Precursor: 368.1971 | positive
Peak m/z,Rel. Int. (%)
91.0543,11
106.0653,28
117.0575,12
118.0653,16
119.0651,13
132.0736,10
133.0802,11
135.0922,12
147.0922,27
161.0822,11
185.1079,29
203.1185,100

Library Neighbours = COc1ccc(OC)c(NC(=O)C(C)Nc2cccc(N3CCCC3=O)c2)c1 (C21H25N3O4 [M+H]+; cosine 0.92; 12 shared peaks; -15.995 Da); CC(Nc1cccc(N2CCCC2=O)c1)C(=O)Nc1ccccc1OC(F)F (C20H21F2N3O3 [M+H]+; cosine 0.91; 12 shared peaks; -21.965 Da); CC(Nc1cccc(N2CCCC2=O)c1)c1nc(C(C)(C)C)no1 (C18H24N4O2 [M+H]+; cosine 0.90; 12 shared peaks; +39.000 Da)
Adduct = [M+H]+
Formula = C21H25N3O3
Precursor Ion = C21H26N3O3+
Rdbe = 11
Smiles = c1cccc(NC(=O)C(C)Nc2cccc(N3CCCC3=O)c2)c1OCC
Name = N-(2-ethoxyphenyl)-2-{[3-(2-oxopyrrolidin-1-yl)phenyl]amino}propanamide
Instrument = Bruker timsTOF Pro 2
Collision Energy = 60 eV
Ccs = 189.7
